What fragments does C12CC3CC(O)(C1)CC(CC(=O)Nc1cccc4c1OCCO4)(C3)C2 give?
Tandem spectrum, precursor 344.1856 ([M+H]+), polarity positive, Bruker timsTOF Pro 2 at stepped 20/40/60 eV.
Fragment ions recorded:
strong [>30%]: 152.0715 [C8H10NO2+] / 344.1868 [C20H26NO4+]
medium [5-30%]: 93.0703 [C7H9+] / 95.0498 [C6H7O+] / 107.0861 [C8H11+] / 151.1127 [C10H15O+]
weak [<5%]: 77.0390 [C6H5+] / 91.0548 [C7H7+] / 96.0456 [C5H6NO+] / 108.0447 [C6H6NO+] / 109.0654 [C7H9O+] / 124.0399 [C6H6NO2+] / 133.1017 [C10H13+] / 165.1283 [C11H17O+]
